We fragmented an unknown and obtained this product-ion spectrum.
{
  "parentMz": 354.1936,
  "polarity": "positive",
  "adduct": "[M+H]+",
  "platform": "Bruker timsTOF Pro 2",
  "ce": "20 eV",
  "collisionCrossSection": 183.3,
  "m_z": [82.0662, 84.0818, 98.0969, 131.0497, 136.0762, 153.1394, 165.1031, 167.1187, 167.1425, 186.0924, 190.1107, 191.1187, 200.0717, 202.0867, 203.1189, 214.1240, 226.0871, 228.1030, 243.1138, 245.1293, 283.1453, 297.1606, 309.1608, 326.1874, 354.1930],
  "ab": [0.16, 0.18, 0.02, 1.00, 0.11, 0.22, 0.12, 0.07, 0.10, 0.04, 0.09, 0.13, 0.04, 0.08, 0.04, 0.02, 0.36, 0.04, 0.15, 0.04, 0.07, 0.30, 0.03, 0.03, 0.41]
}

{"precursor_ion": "C19H24N5O2+", "fragments": "190.1107 C9H12N5+, 131.0497 C9H7O+, 84.0818 C5H10N+, 82.0662 C5H8N+", "formula": "C19H23N5O2", "smiles": "Cc1c(C(=O)N(C)Cc2cc3ccccc3o2)nnn1C1CCNCC1"}
